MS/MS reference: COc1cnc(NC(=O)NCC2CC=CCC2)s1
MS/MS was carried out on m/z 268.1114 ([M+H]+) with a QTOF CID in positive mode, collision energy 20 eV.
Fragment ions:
strong (>30%): 131.028 [C4H7N2OS+]
medium (5-30%): 116.005 [C3H4N2OS+] 157.007 [C5H5N2O2S+] 268.112 [C12H18N3O2S+]
